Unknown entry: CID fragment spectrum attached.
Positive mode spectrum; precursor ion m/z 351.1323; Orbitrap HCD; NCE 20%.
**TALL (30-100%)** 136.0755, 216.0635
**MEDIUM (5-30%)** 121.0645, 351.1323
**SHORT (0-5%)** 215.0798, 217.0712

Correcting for [M+H]+, the parent compound comes out at 351.1323 - 1.0073 = 350.1250 Da.
Against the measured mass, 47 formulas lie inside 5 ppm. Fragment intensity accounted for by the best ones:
C13H15FN8O3 -0.3 ppm, 100%
C15H18F4N2O3 -0.9 ppm, 100%
C18H17F3N2O2 +2.3 ppm, 100%
C16H14N8O2 +3.0 ppm, 100%
No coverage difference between C18H17F3N2O2 and C16H14N8O2 was observed; formula = C18H17F3N2O2 (+2.3 ppm, RDBE 10).
Peak-by-peak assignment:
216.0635 C10H9F3NO+, loss of C8H9NO
136.0755 C8H10NO+, loss of C10H8F3NO
Suggested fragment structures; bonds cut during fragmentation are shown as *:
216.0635 *N(C(=O)C(F)(F)F)c1ccc(C)cc1C
136.0755 *N=Cc1cccc(OC)c1
Can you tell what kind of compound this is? Anilides
Structure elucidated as COc1cccc(C=NN(C(=O)C(F)(F)F)c2ccc(C)cc2C)c1; its formula is C18H17F3N2O2.
Stereochemistry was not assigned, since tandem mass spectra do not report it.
